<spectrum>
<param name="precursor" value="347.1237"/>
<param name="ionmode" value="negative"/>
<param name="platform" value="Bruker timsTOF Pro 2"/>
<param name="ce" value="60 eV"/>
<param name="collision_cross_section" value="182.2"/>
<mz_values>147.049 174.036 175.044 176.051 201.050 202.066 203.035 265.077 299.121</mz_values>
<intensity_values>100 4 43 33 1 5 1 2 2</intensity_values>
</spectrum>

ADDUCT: [M-H]-
CANDIDATE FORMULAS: C18H21FN2O2S (+0.6 ppm), C20H22ClFO2 (+5.0 ppm), C8H25ClN8OS2 (+8.2 ppm); 84 CHNOPSFCl formulas within 10 ppm
FORMULA: C18H21FN2O2S
GROUPS: amide, thioether, benzene ring, pyridine, aryl fluoride
SMILES: CSC1CCCC1N(C)C(=O)c1c[nH]c2c(C)cc(F)cc2c1=O
